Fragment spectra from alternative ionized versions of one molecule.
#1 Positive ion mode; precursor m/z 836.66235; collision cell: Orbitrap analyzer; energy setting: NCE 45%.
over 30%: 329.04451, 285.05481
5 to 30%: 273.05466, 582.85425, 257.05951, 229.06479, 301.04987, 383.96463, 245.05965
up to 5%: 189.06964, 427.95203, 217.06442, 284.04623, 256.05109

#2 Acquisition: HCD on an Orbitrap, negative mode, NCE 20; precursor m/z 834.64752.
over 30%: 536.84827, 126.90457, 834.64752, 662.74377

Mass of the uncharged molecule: 835.6551 from 836.66235 as [M+H]+; 835.6548 from 834.64752 as [M-H]-.
Formula: C20H8I4O5
Fragments: from the [M+H]+ precursor, 582.85425 C20H9I2O5+
Class: 1-benzopyrans
Smiles: c1ccc2c(c1)C(=O)OC21c2cc(I)c(O)c(I)c2Oc2c1cc(I)c(O)c2I
Name: Erythrosin B
